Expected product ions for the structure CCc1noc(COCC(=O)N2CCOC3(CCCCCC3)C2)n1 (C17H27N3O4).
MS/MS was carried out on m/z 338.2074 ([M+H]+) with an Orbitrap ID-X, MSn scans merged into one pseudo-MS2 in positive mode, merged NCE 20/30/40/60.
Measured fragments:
43.0291 34
56.0494 45
67.0540 61
100.0392 45
109.1010 31
114.0549 30
212.1031 100
338.2077 39
